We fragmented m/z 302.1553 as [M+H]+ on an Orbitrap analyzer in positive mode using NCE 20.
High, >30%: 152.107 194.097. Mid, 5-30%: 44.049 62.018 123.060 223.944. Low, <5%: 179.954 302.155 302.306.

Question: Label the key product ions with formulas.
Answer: 194.097 C11H13FNO+, 152.107 C9H14NO+, 123.060 C8H8F+, 44.049 C2H6N+
Question: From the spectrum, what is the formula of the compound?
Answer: C18H20FNO2
Question: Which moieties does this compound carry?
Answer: amide, benzene ring, aryl fluoride
Question: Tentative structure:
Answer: c1cc(C)ccc1OCCNC(=O)CCc1ccccc1F
Question: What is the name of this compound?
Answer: 3-(2-fluorophenyl)-N-[2-(4-methylphenoxy)ethyl]propanamide
